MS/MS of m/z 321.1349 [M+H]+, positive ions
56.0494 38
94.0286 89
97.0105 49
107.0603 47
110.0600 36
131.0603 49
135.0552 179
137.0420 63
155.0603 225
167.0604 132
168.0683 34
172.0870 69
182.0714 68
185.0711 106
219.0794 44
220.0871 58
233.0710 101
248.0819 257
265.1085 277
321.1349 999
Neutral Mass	320.1273
Formula	C18H16N4O2
Fragments	265.1085 C15H13N4O+, 248.0819 C15H10N3O+, 155.0603 C10H7N2+
Smiles	CCC(=O)N1N=C(c2ccco2)CC1c1ccc2nccnc2c1
Instrument	Orbitrap ID-X
Collision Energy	stepped or merged NCE 20/30/60
